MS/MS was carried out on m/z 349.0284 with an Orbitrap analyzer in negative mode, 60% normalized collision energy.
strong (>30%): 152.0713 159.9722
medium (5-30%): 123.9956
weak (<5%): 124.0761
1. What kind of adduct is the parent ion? [M+Cl]-
2. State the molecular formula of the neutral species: C14H16Cl2N2O2
3. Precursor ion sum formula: C14H16Cl3N2O2-
4. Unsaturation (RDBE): 7
5. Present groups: amide; benzene ring; aryl chloride
6. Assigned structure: NC(=O)C1CCCCC1C(=O)Nc1ccc(Cl)c(Cl)c1
7. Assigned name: Lu AF21934
